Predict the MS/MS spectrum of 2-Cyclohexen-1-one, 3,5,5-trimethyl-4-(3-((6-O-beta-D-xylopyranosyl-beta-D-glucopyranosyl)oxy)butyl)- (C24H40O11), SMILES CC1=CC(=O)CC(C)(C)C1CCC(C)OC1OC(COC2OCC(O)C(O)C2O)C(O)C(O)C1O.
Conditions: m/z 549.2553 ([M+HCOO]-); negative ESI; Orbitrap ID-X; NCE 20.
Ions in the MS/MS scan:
503.2476:1000
371.2043:442
149.0450:232
